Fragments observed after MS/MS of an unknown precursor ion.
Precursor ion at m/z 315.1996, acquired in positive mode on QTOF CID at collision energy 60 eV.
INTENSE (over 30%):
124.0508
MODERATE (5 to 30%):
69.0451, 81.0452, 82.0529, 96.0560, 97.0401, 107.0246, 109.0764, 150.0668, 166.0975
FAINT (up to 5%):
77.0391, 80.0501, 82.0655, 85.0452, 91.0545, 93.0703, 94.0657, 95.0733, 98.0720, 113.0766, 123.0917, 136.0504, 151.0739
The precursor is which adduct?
[M+H]+
Major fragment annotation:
124.0508 C5H6N3O+; 96.0560 C4H6N3+; 81.0452 C4H5N2+
Which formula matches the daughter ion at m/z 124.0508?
C5H6N3O+
What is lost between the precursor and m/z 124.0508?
C10H19F2N
Deduce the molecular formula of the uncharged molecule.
C15H24F2N4O
Count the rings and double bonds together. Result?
5
Present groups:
urea; pyrazole
Structure, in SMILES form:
CC(C)c1nn(C)cc1NC(=O)NCCC1CCC(F)(F)C1
Name:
1-[2-(3,3-difluorocyclopentyl)ethyl]-3-[1-methyl-3-(propan-2-yl)-1H-pyrazol-4-yl]urea
